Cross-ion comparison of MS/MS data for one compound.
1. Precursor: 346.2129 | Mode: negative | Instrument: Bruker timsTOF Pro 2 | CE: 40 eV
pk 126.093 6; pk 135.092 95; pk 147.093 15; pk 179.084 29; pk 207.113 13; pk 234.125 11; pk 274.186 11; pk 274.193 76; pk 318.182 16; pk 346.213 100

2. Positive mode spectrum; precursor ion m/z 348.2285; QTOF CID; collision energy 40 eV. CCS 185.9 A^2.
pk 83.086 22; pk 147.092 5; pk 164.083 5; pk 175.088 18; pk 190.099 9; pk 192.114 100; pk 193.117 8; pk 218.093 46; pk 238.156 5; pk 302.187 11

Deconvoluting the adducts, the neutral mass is 347.2202 from 346.2129 as [M-H]-; 347.2212 from 348.2285 as [M+H]+.
formula	C19H29N3O3
fragments	from the [M-H]- precursor, 318.182 C17H24N3O3-, 274.193 C16H24N3O-, 179.084 C9H11N2O2-, 147.093 C9H11N2-, 135.092 C8H11N2-
name	ethyl 2-[1-(2-cyclopropyl-2-methylpropanoyl)piperidin-4-yl]-4-methyl-1H-imidazole-5-carboxylate
smiles	CCOC(=O)c1[nH]c(C2CCN(C(=O)C(C)(C)C3CC3)CC2)nc1C
